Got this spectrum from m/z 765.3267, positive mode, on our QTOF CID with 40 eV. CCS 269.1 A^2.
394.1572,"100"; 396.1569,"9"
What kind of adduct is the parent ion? [2M+Na]+. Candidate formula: C17H26FN3O3S.
